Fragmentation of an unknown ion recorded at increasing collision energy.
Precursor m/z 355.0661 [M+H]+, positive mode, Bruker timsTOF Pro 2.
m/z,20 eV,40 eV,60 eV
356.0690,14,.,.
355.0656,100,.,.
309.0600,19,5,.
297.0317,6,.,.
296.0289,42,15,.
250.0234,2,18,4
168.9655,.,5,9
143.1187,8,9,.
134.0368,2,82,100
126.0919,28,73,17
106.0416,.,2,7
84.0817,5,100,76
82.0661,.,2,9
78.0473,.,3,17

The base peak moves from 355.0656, C15H20BrN2O3+, at the lowest energy to 134.0368, C8H6O2+, at the highest.
Question: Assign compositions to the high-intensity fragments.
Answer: 309.0600 C14H18BrN2O+; 296.0289 C13H15BrNO2+; 250.0234 C12H13BrN+; 134.0368 C8H6O2+; 126.0919 C7H12NO+; 84.0817 C5H10N+; 78.0473 C6H6+
Question: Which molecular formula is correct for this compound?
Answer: C15H19BrN2O3
Question: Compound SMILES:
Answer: CC(=O)NC1CCCN(C(C(=O)O)c2ccccc2Br)C1
